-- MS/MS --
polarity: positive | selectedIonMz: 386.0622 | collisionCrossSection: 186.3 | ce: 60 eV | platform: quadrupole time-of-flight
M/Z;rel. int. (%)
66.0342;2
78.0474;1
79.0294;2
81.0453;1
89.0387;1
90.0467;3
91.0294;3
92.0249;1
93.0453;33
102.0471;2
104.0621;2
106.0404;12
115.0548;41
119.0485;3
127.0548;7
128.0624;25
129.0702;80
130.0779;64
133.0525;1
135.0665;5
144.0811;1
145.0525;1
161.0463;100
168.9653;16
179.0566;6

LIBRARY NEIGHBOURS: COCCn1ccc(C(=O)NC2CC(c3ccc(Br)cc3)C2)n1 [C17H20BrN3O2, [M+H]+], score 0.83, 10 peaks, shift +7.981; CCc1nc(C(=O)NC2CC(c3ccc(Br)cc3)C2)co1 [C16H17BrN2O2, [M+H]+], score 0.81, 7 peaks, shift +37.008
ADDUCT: [M+H]+
FORMULA: C17H16BrN5O
SMILES: Cc1cnc2nc(C(=O)N3CCC(c4cccc(Br)c4)C3)nn2c1
